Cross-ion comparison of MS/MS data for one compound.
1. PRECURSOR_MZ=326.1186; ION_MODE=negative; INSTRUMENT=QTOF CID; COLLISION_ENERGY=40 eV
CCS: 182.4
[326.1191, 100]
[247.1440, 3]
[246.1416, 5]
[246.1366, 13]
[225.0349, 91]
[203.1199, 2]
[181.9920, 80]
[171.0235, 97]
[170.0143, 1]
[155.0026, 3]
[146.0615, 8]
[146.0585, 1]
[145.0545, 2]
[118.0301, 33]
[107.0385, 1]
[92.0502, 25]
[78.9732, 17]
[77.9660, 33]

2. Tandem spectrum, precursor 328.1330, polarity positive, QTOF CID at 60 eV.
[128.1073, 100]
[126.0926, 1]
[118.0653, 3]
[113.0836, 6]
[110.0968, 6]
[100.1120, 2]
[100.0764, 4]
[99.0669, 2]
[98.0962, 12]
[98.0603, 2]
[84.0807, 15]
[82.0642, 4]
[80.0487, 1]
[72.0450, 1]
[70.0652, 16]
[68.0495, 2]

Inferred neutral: 327.1259 from 326.1186 as [M-H]-, 327.1257 from 328.1330 as [M+H]+
1. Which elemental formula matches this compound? C14H21N3O4S
2. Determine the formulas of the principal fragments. from the [M+H]+ precursor, 128.1073 C7H14NO+, 110.0968 C7H12N+, 98.0962 C6H12N+, 84.0807 C5H10N+, 70.0652 C4H8N+
3. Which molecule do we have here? 2-(2-methylmorpholin-4-yl)-N-(4-sulfamoylphenyl)propanamide
4. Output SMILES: CC1CN(C(C)C(=O)Nc2ccc(S(N)(=O)=O)cc2)CCO1
